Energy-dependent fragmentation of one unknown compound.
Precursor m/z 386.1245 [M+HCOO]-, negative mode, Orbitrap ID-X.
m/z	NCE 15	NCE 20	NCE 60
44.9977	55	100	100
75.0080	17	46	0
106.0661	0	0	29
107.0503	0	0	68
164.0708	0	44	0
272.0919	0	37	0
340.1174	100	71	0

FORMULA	C19H19NO5
SMILES	Cc1ccccc1OCC(=O)NCC(O)(c1ccoc1)c1ccco1
